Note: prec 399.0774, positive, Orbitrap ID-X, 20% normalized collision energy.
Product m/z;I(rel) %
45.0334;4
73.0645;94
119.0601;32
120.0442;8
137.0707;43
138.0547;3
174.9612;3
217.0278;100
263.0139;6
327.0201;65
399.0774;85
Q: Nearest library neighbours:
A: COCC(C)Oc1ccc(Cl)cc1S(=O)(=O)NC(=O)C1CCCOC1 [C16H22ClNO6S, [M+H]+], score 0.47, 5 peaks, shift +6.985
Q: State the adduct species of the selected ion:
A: [M+H]+
Q: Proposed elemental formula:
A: C17H19ClN2O5S
Q: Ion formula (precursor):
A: C17H20ClN2O5S+
Q: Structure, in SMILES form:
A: COCC(C)Oc1ccc(Cl)cc1S(=O)(=O)NC(=O)c1ccnc(C)c1
